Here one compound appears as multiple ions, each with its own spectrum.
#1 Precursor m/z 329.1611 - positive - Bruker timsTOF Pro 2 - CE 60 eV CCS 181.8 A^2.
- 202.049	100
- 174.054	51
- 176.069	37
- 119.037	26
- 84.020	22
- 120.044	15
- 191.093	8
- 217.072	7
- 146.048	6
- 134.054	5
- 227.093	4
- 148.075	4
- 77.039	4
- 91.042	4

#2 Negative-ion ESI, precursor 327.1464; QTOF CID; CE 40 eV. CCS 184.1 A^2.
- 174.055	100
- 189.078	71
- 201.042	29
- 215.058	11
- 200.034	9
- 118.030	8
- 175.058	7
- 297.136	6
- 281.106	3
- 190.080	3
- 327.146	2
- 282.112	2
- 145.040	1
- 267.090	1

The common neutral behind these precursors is 328.1538 from 329.1611 as [M+H]+, 328.1537 from 327.1464 as [M-H]-.
Formula	C17H20N4O3
Fragments	from the [M+H]+ precursor, 227.093 C12H11N4O+, 217.072 C10H9N4O2+, 191.093 C9H11N4O+, 120.044 C7H6NO+, 119.037 C5H3N4+
Smiles	C=C(C)C1OCCC1C(=O)Nc1nnc(-c2ccccc2OC)[nH]1
